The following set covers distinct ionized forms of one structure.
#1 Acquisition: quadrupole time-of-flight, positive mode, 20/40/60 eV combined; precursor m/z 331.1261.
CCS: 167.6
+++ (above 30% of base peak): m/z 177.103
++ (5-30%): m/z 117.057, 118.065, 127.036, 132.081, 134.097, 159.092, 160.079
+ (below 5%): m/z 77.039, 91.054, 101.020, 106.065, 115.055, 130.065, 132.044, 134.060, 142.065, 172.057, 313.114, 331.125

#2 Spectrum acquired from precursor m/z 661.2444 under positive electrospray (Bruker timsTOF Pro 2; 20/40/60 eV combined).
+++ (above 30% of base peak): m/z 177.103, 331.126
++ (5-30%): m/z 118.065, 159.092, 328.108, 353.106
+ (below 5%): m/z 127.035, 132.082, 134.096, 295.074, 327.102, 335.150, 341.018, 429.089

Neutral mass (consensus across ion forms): 330.1188 from 331.1261 as [M+H]+, 330.1186 from 661.2444 as [2M+H]+
1. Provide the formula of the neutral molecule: C18H16F2N2O2
2. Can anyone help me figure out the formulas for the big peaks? from the [M+H]+ precursor, 159.092 C10H11N2+; 132.081 C9H10N+; 127.036 C7H5F2+; 118.065 C8H8N+; 117.057 C8H7N+
3. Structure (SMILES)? CC1CN(C(=O)Cc2c(F)cccc2F)c2ccccc2C(=O)N1
